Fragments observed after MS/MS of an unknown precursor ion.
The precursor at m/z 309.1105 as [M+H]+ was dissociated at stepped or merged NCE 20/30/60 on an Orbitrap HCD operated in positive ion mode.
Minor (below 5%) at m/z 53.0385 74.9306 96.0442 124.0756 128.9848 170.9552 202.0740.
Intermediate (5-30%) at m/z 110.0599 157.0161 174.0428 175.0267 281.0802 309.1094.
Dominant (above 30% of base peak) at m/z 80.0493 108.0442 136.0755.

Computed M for [M+H]+: 309.1105 - 1.0073 = 308.1032
29 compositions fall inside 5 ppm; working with C14H17ClN4O2 (-2.5 ppm; RDBE 8).
Interpretation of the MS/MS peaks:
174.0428 C6H9ClN3O+, loss of C8H9NO
157.0161 C6H6ClN2O+, loss of C8H12N2O
136.0755 C8H10NO+, loss of C6H8ClN3O
108.0442 C6H6NO+, loss of C8H12ClN3O
80.0493 C5H6N+, loss of C9H12ClN3O2
For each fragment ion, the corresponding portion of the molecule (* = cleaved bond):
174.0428 *NC(=O)c1nn(CC)cc1Cl
157.0161 *C(=O)c1nn(CC)cc1Cl
136.0755 *Cc1cccnc1OCC
80.0493 *c1cccnc1*
Identity: 4-CHLORO-N-[(2-ETHOXYPYRIDIN-3-YL)METHYL]-1-ETHYL-1H-PYRAZOLE-3-CARBOXAMIDE, C14H17ClN4O2, structure CCOc1ncccc1CNC(=O)c1nn(CC)cc1Cl.
